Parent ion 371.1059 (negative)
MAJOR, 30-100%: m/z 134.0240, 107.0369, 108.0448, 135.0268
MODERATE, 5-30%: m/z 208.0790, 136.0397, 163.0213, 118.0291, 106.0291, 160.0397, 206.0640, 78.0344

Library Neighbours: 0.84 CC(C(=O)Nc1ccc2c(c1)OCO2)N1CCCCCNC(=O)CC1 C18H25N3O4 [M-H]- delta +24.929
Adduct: [M-H]-
Formula: C19H20N2O4S
Precursor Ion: C19H19N2O4S-
Fragments: 208.0790 C11H14NOS-, 163.0213 C9H7OS-, 136.0397 C7H6NO2-, 135.0268 C8H7S-, 134.0240 C7H4NO2-, 118.0291 C7H4NO-, 108.0448 C6H6NO-, 107.0369 C6H5NO-
Name: N5-(2H-1,3-BENZODIOXOL-5-YL)-N2,N2-DIMETHYL-4,5,6,7-TETRAHYDRO-1-BENZOTHIOPHENE-2,5-DICARBOXAMIDE
Smiles: CN(C)C(=O)c1cc2c(s1)CCC(C(=O)Nc1ccc3c(c1)OCO3)C2
Instrument: Orbitrap ID-X
Collision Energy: 60% (normalized)
